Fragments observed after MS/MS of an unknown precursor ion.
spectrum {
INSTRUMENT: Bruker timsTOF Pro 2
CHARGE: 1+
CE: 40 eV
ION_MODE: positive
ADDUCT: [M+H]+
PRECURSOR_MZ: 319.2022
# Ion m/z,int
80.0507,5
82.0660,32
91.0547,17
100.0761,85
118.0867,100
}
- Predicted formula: C18H26N2O3
- Tentative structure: O=C(NC1CCCC(c2ccccc2)C1)N1CC(O)CC1CO
